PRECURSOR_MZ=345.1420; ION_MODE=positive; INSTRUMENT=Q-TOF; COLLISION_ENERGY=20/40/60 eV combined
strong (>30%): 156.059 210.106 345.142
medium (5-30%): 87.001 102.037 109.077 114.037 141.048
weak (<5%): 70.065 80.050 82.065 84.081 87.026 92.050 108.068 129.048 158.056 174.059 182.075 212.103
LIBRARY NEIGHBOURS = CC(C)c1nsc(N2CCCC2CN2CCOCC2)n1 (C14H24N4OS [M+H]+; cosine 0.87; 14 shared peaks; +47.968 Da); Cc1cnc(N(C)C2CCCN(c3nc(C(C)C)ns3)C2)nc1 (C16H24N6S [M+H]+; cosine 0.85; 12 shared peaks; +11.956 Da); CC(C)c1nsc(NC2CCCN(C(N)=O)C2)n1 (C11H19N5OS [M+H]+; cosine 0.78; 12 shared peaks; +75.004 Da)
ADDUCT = [M+H]+
NEUTRAL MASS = 344.1341
FORMULA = C14H24N4O2S2
FRAGMENTS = 210.106 C10H16N3S+, 156.059 C6H10N3S+, 141.048 C6H9N2S+, 114.037 C5H8NS+, 109.077 C6H9N2+, 108.068 C6H8N2+, 102.037 C4H8NS+, 87.001 C2H3N2S+
SMILES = CC(C)c1nsc(N2CCC(NC3CCS(=O)(=O)C3)CC2)n1
